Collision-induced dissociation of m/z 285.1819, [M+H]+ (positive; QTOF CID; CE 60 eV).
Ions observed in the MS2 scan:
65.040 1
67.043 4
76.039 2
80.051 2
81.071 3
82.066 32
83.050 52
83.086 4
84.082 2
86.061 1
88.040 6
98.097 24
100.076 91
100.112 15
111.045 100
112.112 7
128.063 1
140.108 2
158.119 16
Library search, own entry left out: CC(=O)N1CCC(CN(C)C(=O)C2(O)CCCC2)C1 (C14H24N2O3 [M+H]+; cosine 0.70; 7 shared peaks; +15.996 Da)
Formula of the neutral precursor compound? C14H24N2O4
Moieties: ester; amide; piperidine
Annotation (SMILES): CC1CCCCN1C(=O)COC(=O)CCCCC(N)=O
